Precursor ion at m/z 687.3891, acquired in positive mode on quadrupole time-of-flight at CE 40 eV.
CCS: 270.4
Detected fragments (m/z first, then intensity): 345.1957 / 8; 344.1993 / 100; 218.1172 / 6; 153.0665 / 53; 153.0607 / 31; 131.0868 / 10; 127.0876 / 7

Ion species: [2M+H]+
Formula: C19H25N3O3
Predicted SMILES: COc1c(C(=O)N2CCC(c3ccccc3)C(CO)C2)c(C)nn1C
